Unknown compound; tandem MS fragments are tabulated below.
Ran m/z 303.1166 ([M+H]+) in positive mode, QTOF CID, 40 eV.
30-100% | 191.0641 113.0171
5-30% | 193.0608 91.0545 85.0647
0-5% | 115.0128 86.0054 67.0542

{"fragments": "191.0641 C10H11N2S+; 113.0171 C4H5N2S+; 91.0545 C7H7+; 85.0647 C5H9O+; 67.0542 C5H7+", "formula": "C16H18N2O2S", "smiles": "O=C(Nc1nc(Cc2ccccc2)cs1)C1CCOCC1"}
